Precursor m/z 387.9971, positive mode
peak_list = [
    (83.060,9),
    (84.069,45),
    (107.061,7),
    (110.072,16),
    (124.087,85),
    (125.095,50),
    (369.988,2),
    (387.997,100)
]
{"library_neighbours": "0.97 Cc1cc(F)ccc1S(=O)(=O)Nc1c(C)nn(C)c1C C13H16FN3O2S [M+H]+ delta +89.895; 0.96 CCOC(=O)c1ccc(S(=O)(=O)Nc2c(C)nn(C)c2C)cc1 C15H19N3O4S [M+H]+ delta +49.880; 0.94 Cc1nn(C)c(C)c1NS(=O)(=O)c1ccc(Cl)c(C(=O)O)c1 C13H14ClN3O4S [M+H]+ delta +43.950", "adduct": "[M+H]+", "formula": "C13H14BrN3O4S", "rdbe": "8", "smiles": "Cc1nn(C)c(C)c1NS(=O)(=O)c1cc(C(=O)O)ccc1Br", "name": "4-bromo-3-[(1,3,5-trimethyl-1H-pyrazol-4-yl)sulfamoyl]benzoic acid", "instrument": "Bruker timsTOF Pro 2", "collision_energy": "stepped 20/40/60 eV", "ccs": "175.9"}
